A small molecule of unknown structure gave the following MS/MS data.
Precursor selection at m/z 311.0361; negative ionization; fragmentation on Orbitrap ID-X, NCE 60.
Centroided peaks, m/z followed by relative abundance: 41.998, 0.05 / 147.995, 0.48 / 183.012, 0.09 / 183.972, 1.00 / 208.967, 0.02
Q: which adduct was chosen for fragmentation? [M-H]-
Molecule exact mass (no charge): 312.0432
What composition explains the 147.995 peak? C8H3ClN-
The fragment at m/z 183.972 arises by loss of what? C6H9NO2
Is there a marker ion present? 41.998 = cyanate
What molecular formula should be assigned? C14H14Cl2N2O2
In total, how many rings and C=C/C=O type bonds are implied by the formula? 8
Tentative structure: CC1(NC(=O)c2cc3c(Cl)c(Cl)ccc3[nH]2)CCOC1
